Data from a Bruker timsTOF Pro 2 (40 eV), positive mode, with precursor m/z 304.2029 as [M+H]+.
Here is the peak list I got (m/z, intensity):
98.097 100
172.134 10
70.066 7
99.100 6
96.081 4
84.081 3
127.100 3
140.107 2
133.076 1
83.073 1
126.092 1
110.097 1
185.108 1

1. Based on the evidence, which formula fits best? C17H25N3O2
2. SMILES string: COCC(O)CN1CCC(n2c(C)nc3ccccc32)CC1
